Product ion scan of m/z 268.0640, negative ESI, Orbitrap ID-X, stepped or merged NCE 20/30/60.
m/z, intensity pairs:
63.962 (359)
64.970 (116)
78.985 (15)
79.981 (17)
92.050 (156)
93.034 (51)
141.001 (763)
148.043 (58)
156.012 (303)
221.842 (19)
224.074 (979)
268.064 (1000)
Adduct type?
[M-H]-
Deduce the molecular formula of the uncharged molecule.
C12H15NO4S
Formula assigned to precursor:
C12H14NO4S-
Equivalents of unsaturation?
6
What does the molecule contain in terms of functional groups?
carboxylic acid, sulfonamide, benzene ring, piperidine
Top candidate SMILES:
O=C(O)C1CCN(S(=O)(=O)c2ccccc2)CC1
